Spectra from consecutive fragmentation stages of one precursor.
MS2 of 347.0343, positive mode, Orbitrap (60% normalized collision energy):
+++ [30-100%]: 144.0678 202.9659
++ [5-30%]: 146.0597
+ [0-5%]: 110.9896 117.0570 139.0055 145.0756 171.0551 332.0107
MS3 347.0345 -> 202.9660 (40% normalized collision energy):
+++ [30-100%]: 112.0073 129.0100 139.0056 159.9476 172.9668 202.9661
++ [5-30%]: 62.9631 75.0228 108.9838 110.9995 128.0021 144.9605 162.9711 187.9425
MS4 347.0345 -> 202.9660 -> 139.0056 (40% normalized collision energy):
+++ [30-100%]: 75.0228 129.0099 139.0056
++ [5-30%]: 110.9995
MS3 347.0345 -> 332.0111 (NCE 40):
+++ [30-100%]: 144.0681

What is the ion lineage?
C17H13Cl2N2O2+ -(C9H8N2)-> C8H5Cl2O2+
C17H13Cl2N2O2+ -(CH3)-> C16H10Cl2N2O2+
{"adduct": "[M+H]+", "formula": "C17H12Cl2N2O2", "smiles": "COc1c(Cl)cc(C(=O)Nc2cccc3ncccc23)cc1Cl"}
